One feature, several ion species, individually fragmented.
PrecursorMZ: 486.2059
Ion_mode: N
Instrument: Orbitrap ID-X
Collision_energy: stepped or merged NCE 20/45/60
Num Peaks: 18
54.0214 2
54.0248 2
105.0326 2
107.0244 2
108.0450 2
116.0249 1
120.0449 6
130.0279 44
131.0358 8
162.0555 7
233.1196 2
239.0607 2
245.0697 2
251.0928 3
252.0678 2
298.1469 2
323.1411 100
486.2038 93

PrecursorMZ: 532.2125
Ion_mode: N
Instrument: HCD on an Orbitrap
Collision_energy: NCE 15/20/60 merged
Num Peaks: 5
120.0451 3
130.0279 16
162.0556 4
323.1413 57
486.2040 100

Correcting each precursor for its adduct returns 487.2132 from 486.2059 as [M-H]-; 487.2143 from 532.2125 as [M+HCOO]-.
1. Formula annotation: C26H26FN7O2
2. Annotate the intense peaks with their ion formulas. from the [M-H]- precursor, 323.1411 C17H16FN6-, 251.0928 C14H11N4O-, 162.0555 C9H8NO2-, 131.0358 C6H3N4-, 120.0449 C7H6NO-
3. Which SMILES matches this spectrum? c1(Nc2ccc(N3CCN(C)CC3)c(F)c2)nc(Oc2cccc(NC(=O)C=C)c2)c2cc[nH]c2n1
4. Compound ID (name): Avitinib
